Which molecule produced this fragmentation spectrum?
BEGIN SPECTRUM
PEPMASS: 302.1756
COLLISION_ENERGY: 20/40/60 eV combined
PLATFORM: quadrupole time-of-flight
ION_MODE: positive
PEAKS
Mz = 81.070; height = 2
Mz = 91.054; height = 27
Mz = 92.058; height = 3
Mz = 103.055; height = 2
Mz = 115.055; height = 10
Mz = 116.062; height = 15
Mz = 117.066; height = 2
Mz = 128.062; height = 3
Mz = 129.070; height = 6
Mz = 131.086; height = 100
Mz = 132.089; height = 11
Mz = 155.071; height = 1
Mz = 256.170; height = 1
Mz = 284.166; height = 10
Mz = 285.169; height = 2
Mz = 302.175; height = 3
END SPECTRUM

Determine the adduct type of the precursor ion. [M+H]+
What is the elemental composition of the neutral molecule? C18H23NO3
Library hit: 3-{[(4-cyclopropylphenyl)methyl]carbamoyl}cyclohexane-1-carboxylic acid
Please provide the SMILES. O=C(O)C1CCCC(C(=O)NCc2ccc(C3CC3)cc2)C1
